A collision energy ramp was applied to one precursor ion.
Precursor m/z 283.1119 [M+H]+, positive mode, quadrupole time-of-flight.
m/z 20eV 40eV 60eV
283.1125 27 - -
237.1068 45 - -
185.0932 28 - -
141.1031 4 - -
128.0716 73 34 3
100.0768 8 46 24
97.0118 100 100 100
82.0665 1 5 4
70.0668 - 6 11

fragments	237.1068 C12H17N2OS+; 185.0932 C8H13N2O3+; 128.0716 C6H10NO2+; 100.0768 C5H10NO+; 97.0118 C5H5S+; 70.0668 C4H8N+
formula	C13H18N2O3S
smiles	CN(Cc1cccs1)C(=O)CN1CCCC1C(=O)O
name	1-({methyl[(thiophen-2-yl)methyl]carbamoyl}methyl)pyrrolidine-2-carboxylic acid
